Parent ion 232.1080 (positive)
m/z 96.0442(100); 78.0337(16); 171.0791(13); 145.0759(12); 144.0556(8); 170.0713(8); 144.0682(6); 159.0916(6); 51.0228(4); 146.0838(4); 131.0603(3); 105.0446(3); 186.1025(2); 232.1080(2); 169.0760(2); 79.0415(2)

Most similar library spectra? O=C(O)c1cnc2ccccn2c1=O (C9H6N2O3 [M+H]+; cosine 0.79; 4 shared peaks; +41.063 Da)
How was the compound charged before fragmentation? [M+H]+
Possible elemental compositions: C12H13N3O2 (-0.2 ppm), C9H17ClF3N (+2.4 ppm), C7H14ClN7 (+3.5 ppm), C7H16F3N3S (-4.2 ppm)
Molecular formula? C12H13N3O2
Composition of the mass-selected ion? C12H14N3O2+
What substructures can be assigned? carboxylic acid, pyridine, pyrazole
Annotation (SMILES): CC(C)c1cc(C(=O)O)nn1-c1ccccn1
Instrument: Orbitrap ID-X
Which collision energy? NCE 60
